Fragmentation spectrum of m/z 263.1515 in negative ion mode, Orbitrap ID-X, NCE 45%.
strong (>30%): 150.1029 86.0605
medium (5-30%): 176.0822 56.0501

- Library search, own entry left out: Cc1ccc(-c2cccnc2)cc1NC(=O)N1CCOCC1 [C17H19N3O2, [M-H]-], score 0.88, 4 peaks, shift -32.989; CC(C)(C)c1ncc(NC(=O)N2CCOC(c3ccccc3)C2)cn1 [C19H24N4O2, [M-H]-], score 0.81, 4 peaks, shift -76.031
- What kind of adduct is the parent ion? [M-H]-
- Computed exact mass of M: 264.1586
- Elemental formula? C13H20N4O2
- Groups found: urea; morpholine; pyrimidine
- Putative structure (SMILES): CC(C)(C)c1ncc(NC(=O)N2CCOCC2)cn1
